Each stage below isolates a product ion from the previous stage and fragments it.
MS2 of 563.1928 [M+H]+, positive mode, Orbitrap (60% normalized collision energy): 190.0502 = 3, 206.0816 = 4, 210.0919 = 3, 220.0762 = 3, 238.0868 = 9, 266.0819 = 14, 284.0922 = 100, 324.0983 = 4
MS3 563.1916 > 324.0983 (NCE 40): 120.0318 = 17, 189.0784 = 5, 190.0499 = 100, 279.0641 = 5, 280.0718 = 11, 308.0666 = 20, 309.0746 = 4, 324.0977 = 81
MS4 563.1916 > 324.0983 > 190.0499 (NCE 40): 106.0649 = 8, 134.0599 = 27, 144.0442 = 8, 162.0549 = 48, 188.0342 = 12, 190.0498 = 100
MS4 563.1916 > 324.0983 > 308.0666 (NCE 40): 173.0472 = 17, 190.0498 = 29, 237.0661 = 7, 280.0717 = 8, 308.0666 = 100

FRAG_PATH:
C32H27N4O6+ -(C15H13NO2)-> C17H14N3O4+ -(C7H6N2O)-> C10H8NO3+
C32H27N4O6+ -(C15H13NO2)-> C17H14N3O4+ -(CH4)-> C16H10N3O4+
Q: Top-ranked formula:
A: C32H26N4O6
Q: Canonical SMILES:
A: COc1cc2nccc(Oc3ccc(NC(=O)c4cc5c(n(-c6ccccc6)c4=O)CCCC5=O)nc3)c2cc1OC
